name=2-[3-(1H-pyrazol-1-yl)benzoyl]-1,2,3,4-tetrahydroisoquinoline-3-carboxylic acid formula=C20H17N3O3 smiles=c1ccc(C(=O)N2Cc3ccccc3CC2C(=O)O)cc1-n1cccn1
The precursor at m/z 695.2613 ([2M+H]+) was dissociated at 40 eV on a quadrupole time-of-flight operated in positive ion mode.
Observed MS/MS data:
Peak m/z   RA (%)
=====================
171.056    100
348.135    55
302.129    31
132.081    29
189.066    3
330.125    2
143.061    2
